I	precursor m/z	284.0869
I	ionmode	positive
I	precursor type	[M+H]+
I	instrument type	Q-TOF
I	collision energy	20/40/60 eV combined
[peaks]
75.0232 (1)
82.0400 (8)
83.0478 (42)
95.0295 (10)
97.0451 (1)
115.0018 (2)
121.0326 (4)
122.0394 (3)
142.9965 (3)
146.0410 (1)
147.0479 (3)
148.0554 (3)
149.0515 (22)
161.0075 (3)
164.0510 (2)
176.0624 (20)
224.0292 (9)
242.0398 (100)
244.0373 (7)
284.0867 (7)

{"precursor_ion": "C12H15FN3O2S+", "fragments": "242.0398 C9H9FN3O2S+; 224.0292 C9H7FN3OS+; 142.9965 C6H4FOS+; 95.0295 C6H4F+; 82.0400 C3H4N3+", "neutral_losses": "C3H6 (propene) to 242.0398", "formula": "C12H14FN3O2S", "rdbe": "7", "smiles": "CC(C)n1nccc1NS(=O)(=O)c1cccc(F)c1"}
